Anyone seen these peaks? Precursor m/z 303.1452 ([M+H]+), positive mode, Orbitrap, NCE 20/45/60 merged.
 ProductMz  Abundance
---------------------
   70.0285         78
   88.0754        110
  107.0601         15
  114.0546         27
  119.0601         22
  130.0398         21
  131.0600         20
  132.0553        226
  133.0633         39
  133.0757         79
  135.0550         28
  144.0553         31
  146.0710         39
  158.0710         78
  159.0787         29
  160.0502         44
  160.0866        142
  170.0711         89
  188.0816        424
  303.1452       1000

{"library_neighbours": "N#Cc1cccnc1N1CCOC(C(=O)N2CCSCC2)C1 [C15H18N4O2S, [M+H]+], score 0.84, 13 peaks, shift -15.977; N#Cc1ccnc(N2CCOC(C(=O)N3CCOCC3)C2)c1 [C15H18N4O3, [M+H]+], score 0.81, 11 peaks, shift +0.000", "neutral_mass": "302.1379", "candidate_formulas": "C15H18N4O3 (+0.1 ppm), C7H20ClFN8O2 (-0.8 ppm), C10H18F4N4O2 (+4.4 ppm); 16 CHNOPSFCl formulas within 5 ppm", "formula": "C15H18N4O3", "precursor_ion": "C15H19N4O3+", "smiles": "N#Cc1ccncc1N1CCOC(C(=O)N2CCOCC2)C1"}
